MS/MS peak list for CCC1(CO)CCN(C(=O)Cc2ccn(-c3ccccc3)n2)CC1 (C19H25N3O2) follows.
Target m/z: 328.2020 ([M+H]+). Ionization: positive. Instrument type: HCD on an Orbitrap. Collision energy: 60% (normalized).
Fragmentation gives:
TALL, above 30% of base peak: [157.0760]
MEDIUM, 5-30%: [144.1382; 126.1275; 84.0805; 55.0540; 130.0650; 70.0648; 117.0571; 96.0441; 56.0493; 44.0493]
SHORT, below 5%: [97.1009; 116.0493; 42.0337; 69.0696; 98.0962]
